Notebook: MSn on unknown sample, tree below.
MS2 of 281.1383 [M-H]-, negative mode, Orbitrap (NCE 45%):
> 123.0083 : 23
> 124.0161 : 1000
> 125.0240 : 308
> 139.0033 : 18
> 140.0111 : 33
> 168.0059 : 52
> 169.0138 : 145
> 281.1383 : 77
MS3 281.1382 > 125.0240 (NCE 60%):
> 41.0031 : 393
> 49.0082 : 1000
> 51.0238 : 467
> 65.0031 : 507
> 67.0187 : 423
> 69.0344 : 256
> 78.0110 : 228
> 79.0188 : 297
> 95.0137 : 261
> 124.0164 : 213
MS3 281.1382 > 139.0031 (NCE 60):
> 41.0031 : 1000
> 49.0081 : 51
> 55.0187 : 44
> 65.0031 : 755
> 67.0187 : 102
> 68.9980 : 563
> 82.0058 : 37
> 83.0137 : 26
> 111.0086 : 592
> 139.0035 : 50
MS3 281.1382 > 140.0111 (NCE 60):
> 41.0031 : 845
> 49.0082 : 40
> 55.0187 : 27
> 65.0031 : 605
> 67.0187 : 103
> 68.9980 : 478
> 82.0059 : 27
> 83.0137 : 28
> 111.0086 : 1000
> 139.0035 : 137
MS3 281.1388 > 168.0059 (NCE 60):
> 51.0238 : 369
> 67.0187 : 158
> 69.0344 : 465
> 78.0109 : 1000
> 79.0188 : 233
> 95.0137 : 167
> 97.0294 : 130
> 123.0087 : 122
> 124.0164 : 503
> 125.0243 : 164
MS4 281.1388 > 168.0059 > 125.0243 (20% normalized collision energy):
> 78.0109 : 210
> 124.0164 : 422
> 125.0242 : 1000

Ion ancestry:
C15H21O5- -(C9H16O2)-> C6H5O3-
C15H21O5- -(C9H18O)-> C6H3O4-
C15H21O5- -(C9H17O)-> C6H4O4-
C15H21O5- -(C8H17)-> C7H4O5-
Formula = C15H22O5
Class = Benzoic acids and derivatives
Smiles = C(CC)CCCCCOC(=O)c1cc(O)c(O)c(O)c1
Name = Octyl gallate
